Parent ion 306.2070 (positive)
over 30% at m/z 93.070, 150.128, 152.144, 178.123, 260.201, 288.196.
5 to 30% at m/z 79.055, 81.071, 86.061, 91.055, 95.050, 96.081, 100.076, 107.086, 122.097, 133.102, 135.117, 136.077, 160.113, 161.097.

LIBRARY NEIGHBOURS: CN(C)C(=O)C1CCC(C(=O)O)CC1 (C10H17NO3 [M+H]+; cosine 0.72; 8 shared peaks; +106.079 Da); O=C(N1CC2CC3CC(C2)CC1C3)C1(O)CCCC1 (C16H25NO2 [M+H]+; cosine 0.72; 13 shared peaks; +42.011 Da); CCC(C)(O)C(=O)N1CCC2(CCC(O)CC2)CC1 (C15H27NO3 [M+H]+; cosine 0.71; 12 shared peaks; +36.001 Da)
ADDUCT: [M+H]+
NEUTRAL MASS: 305.1991
FORMULA: C18H27NO3
NEUTRAL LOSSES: H2O (water) to 288.196, CH2O2 (formic acid (or H2O + CO)) to 260.201
SMILES: O=C(O)CC1(CC(=O)N2CCCC3(CC=CCC3)C2)CCC1
NAME: 2-[1-(2-{2-azaspiro[5.5]undec-8-en-2-yl}-2-oxoethyl)cyclobutyl]acetic acid
INSTRUMENT: Bruker timsTOF Pro 2
COLLISION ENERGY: 40 eV
CCS: 171.3
